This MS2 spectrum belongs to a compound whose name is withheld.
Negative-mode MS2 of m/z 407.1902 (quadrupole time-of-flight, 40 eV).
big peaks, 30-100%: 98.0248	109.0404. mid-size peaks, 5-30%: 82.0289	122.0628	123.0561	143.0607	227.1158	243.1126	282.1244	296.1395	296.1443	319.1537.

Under [M-H]-, neutral M equals 407.1902 + 1.0073 = 408.1975 Da.
103 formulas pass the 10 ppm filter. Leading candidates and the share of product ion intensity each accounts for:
C20H26F2N4O3 +0.4 ppm, 100%
C21H30FN2O3P -0.8 ppm, 97%
C13H26F2N10OS -1.2 ppm, 93%
C23H25FN4O2 +3.2 ppm, 97%
C18H31F2N2O4P -3.6 ppm, 97%
best_formula=C20H26F2N4O3 ppm_error=+0.4 rdbe=9
Sub-formulas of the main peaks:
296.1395 C17H18N3O2-, loss of C3H7F2NO
282.1244 C16H16N3O2-, loss of C4H9F2NO
243.1126 C14H15N2O2-, loss of C6H10F2N2O
123.0561 C6H7N2O-, loss of C14H18F2N2O2
109.0404 C5H5N2O-, loss of C15H20F2N2O2
98.0248 C4H4NO2-, loss of C16H21F2N3O
82.0289 C4H4NO-, loss of C16H21F2N3O2
Substructure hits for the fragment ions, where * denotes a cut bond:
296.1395 *C(=O)CN1CCOCC1c1c(C)nn(-c2cccc(*)c2)c1C
243.1126 *OCC(*)c1c(C)nn(-c2cccc(OC)c2)c1C
82.0289 *C1COCCN1*
These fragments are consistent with N-(2,2-difluoroethyl)-2-{3-[1-(3-methoxyphenyl)-3,5-dimethyl-1H-pyrazol-4-yl]morpholin-4-yl}acetamide, C20H26F2N4O3 (COc1cccc(-n2nc(C)c(C3COCCN3CC(=O)NCC(F)F)c2C)c1).
